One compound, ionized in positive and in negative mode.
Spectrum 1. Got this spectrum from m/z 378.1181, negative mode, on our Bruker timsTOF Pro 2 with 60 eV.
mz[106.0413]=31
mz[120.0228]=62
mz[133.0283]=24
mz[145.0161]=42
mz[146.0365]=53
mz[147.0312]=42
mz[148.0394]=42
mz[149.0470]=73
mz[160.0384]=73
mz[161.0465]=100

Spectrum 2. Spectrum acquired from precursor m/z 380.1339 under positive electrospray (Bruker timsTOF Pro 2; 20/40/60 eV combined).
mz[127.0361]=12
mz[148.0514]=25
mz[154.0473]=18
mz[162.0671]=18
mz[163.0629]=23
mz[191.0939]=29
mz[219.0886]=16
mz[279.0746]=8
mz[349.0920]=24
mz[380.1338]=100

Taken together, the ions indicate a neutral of 379.1254 from 378.1181 as [M-H]-, 379.1266 from 380.1339 as [M+H]+.
formula: C17H16F3N5O2
fragments: from the [M+H]+ precursor, 349.0920 C16H12F3N4O2+; 219.0886 C10H11N4O2+
smiles: CCN(CC(=O)Nc1ccccc1C(F)(F)F)c1ncnc2onc(C)c12
